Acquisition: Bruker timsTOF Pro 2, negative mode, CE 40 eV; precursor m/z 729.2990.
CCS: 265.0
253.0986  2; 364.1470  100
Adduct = [2M-H]-
Formula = C21H20FN3O2
Smiles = O=C(Nc1ccc(F)cc1)C1CCN(C(=O)c2cc3ccccc3[nH]2)CC1
Name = N-(4-fluorophenyl)-1-(1H-indole-2-carbonyl)piperidine-4-carboxamide
